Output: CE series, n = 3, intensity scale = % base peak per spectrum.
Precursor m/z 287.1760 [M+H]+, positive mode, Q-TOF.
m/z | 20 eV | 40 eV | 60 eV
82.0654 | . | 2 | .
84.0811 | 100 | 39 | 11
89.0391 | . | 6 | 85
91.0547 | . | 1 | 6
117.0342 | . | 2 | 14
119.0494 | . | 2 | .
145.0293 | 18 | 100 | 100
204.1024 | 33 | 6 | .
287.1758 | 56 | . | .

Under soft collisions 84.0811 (C5H10N+) leads; under hard collisions 145.0293 (C9H5O2+) leads.
Question: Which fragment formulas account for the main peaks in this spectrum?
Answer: 204.1024 C12H14NO2+; 145.0293 C9H5O2+; 117.0342 C8H5O+; 89.0391 C7H5+; 84.0811 C5H10N+
Question: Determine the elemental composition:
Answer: C17H22N2O2
Question: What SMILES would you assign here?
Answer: CCCN(C(=O)c1coc2ccccc12)C1CCNCC1
